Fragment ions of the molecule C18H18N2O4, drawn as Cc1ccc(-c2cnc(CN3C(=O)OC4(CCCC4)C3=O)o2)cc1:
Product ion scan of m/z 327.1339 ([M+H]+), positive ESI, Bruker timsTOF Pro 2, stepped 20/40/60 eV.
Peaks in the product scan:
117.0704 (100), 327.1345 (78), 172.0760 (57), 115.0547 (21), 91.0548 (14), 119.0498 (8), 95.0497 (6), 215.0817 (2)
Ion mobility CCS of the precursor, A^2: 183.7
